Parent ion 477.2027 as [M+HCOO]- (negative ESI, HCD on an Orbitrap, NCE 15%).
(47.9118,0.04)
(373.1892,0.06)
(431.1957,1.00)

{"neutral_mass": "432.2049", "formula": "C26H28N2O4", "fragments": "431.1957 C26H27N2O4-", "smiles": "Cc1cccc(C)c1OCC(=O)Nc1cccc(NC(=O)COc2c(C)cccc2C)c1"}
